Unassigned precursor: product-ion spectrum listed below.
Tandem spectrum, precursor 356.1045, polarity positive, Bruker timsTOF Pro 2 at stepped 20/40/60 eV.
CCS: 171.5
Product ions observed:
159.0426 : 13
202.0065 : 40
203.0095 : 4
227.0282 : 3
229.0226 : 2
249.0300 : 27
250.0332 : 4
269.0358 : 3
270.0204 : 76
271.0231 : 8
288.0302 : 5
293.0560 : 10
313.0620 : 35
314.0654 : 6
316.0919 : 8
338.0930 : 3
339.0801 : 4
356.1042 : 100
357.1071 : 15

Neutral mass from [M+H]+: 356.1045 - 1.0073 = 355.0972 Da.
Of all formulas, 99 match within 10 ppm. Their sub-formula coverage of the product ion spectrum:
C18H14FN3O4 +1.1 ppm, 82%
C16H16F3N3OS +1.7 ppm, 85%
C13H15ClFN7O2 +3.5 ppm, 85%
C12H15FN7O3P +4.0 ppm, 85%
Tie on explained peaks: C16H16F3N3OS vs C13H15ClFN7O2. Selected C16H16F3N3OS at +1.7 ppm, RDBE 9.
Which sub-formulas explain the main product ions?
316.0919 C16H15FN3OS+, loss of F2H2
313.0620 C14H12F3N2OS+, loss of C2H5N
293.0560 C14H11F2N2OS+, loss of C2H6FN
270.0204 C12H7F3NOS+, loss of C4H10N2
159.0426 C8H6F3+, loss of C8H11N3OS
Substructures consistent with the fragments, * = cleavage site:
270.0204 *C(=O)c1csc(Cc2cccc(C(F)(F)F)c2)n1
159.0426 *Cc1cccc(C(F)(F)F)c1
The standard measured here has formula C16H16F3N3OS and structure O=C(c1csc(Cc2cccc(C(F)(F)F)c2)n1)N1CCNCC1.
